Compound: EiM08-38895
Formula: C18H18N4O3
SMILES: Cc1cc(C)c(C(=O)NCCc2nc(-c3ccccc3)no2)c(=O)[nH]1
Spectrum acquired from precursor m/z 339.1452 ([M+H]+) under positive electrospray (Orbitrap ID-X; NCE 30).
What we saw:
over 30%: 168.0654; 150.0547
5 to 30%: 55.0178
up to 5%: 173.0708; 167.0814
